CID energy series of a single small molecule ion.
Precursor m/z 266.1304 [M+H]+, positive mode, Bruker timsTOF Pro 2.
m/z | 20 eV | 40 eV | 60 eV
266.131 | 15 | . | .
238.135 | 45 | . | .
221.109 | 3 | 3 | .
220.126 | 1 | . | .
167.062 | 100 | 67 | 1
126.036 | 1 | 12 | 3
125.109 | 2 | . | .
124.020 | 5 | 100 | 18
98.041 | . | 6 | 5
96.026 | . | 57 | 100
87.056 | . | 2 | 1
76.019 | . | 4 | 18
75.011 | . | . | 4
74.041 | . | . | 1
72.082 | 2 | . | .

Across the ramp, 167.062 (C8H8FN2O+) is the base peak at the low end and 96.026 (C5H3FN+) at the high end.
Fragments	238.135 C12H17FN3O+; 167.062 C8H8FN2O+; 126.036 C6H5FNO+; 124.020 C6H3FNO+; 96.026 C5H3FN+
Formula	C13H16FN3O2
Smiles	CCCC1C(=O)NCCN1C(=O)c1cncc(F)c1
